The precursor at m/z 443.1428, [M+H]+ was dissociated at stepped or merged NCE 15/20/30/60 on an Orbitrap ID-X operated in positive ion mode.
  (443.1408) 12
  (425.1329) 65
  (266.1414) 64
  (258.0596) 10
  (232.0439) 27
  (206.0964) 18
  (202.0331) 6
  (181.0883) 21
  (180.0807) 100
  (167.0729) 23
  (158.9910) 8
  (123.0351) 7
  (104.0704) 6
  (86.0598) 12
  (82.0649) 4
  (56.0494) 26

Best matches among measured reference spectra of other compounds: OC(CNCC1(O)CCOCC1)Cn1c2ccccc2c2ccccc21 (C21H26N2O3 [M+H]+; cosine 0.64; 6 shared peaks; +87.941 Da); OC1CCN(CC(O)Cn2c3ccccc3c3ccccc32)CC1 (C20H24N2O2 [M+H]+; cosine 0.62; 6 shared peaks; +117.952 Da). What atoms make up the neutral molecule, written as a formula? C23H23FN2O4S. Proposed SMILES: O=S(=O)(c1ccc(F)cc1)N(CCO)CC(O)Cn1c2ccccc2c2ccccc21.
